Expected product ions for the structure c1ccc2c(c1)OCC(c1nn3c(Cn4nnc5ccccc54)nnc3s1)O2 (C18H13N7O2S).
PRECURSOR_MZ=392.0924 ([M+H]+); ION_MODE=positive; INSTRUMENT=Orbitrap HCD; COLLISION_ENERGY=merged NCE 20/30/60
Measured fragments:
- S (> 30 %): 83.9899,166.0307 [C6H6N4S+],273.0441 [C12H9N4O2S+],392.0920 [C18H14N7O2S+]
- M (5–30 %): 56.9790,70.9946,119.0601,135.0438 [C8H7O2+],153.0226 [C5H5N4S+],256.0650,274.0520,284.0716 [C12H10N7S+]
- W (≤ 5 %): 127.0071 [C3H3N4S+],203.0385 [C9H7N4S+],334.0755,364.0855
